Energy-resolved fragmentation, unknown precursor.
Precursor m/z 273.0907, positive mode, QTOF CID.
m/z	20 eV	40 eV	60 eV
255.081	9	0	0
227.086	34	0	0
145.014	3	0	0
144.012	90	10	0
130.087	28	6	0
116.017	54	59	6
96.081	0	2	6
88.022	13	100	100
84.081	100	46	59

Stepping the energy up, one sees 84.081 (C5H10N+) lose its lead to 88.022 (C3H6NS+).
Which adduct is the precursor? [M+H]+
Can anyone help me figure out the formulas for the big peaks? 227.086 C10H15N2O2S+, 144.012 C5H6NO2S+, 130.087 C6H12NO2+, 116.017 C4H6NOS+, 88.022 C3H6NS+, 84.081 C5H10N+
Composition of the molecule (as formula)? C11H16N2O4S
Can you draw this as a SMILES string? CC1(C(=O)O)CCCN1C(=O)CN1CSCC1=O
